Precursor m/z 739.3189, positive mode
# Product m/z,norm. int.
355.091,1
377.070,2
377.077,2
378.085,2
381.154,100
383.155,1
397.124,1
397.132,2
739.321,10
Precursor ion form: [2M+Na]+. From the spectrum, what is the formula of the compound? C18H22N4O4. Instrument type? Bruker timsTOF Pro 2. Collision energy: 20 eV. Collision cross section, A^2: 255.2.
